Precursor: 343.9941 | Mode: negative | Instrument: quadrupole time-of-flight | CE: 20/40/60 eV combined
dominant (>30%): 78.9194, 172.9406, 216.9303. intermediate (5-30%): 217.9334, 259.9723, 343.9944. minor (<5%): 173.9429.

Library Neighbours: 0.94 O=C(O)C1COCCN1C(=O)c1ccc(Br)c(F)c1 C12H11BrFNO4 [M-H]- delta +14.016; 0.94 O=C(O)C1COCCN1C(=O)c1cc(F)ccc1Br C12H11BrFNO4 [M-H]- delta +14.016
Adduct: [M-H]-
Formula: C13H13BrFNO4
Smiles: O=C(O)CC1CN(C(=O)c2ccc(Br)c(F)c2)CCO1
